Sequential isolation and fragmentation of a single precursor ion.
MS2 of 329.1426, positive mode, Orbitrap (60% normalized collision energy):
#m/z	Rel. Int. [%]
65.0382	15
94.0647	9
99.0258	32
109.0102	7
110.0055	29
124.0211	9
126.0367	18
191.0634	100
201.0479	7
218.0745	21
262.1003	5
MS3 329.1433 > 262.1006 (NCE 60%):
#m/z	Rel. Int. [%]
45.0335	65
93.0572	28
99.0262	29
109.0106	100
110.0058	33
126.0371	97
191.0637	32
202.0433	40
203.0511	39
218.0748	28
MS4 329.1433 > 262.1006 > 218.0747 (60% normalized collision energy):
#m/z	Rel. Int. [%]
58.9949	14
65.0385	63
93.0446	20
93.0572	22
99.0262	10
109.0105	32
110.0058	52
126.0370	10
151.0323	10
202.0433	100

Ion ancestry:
C17H21N4OS+ -(C4H5N)-> C13H16N3OS+ -(C2H4O)-> C11H12N3S+
{"adduct": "[M+H]+", "formula": "C17H20N4OS", "smiles": "c1cccn1CCNC(=O)c1nc(-n2cccc2)sc1C(C)C"}
